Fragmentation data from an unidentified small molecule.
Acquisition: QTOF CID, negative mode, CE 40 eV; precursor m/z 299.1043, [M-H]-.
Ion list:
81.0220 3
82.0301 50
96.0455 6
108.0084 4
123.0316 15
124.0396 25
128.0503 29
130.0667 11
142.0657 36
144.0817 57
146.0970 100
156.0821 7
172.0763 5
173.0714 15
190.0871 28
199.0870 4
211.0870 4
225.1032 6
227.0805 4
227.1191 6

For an [M-H]- ion, the uncharged species has mass 299.1043 + 1.0073 = 300.1116 Da.
How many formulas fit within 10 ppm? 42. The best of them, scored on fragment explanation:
C16H16N2O4 +1.9 ppm, 100%
C11H17ClN6O2 +4.7 ppm, 99%
C10H17N6O3P +5.3 ppm, 100%
C14H13FN6O -6.4 ppm, 99%
C9H13FN8O3 +7.0 ppm, 99%
Candidate C16H16N2O4 preferred (+1.9 ppm, RDBE 10); candidates such as C10H17N6O3P achieve the same coverage only with more heteroatom kinds.
Diagnostic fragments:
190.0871 C11H12NO2-, loss of C5H3NO2
173.0714 C10H9N2O-, loss of C6H6O3
146.0970 C10H12N-, loss of C6H3NO4
144.0817 C10H10N-, loss of C6H5NO4
142.0657 C10H8N-, loss of C6H7NO4
128.0503 C9H6N-, loss of C7H9NO4
124.0396 C6H6NO2-, loss of C10H9NO2
123.0316 C6H5NO2-, loss of C10H10NO2
82.0301 C4H4NO-, loss of C12H11NO3
Product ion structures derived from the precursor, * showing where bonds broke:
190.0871 *N1CCC(CC(=O)O)c2ccccc21
146.0970 *CC1CCN(*)c2ccccc21
144.0817 *CC1CCN(*)c2ccccc21
142.0657 *CC1CCN(*)c2ccccc21
Matched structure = 2-[1-(5-methyl-1,3-oxazole-4-carbonyl)-1,2,3,4-tetrahydroquinolin-4-yl]acetic acid, C16H16N2O4, Cc1ocnc1C(=O)N1CCC(CC(=O)O)c2ccccc21
